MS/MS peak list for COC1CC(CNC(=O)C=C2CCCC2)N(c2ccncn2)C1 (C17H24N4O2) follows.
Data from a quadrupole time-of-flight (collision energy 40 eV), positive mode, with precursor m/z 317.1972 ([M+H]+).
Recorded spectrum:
79.054(16%) (C6H7+);81.070(40%) (C6H9+);82.065(5%) (C5H8N+);96.056(7%) (C4H6N3+);108.056(3%) (C5H6N3+);109.065(100%) (C7H9O+);114.091(4%) (C6H12NO+);120.056(7%) (C6H6N3+);121.064(3%) (C8H9O+);134.073(4%) (C7H8N3+);137.059(8%) (C8H9O2+);152.082(11%) (C7H10N3O+);160.087(31%) (C9H10N3+);177.113(7%) (C9H13N4+);192.113(51%) (C10H14N3O+);209.140(66%) (C10H17N4O+)
Ion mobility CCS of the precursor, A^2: 183.7
